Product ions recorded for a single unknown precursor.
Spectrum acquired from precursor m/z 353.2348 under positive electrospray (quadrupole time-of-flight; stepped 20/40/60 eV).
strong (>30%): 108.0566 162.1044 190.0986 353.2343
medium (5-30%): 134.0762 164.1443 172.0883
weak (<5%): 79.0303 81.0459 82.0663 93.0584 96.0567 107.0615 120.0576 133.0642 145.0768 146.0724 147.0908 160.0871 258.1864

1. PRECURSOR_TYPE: [M+H]+
2. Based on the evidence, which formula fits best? C21H28N4O
3. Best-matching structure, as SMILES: CN(C(=O)C1CCN(c2cnccn2)CC1)c1ccc(C(C)(C)C)cc1
